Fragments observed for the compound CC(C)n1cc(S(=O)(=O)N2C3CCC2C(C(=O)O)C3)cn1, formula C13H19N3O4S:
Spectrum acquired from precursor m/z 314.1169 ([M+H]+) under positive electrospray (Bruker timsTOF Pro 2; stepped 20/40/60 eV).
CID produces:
314.1173 100 C13H20N3O4S+
296.1065 77 C13H18N3O3S+
254.0598 51 C10H12N3O3S+
232.1447 7
198.0341 8 C7H8N3O2S+
190.0988 8
173.0391 87 C6H9N2O2S+
130.9918 97 C3H3N2O2S+
124.0767 41 C7H10NO+
123.0685 15 C7H9NO+
83.0244 7
81.0705 9 C6H9+
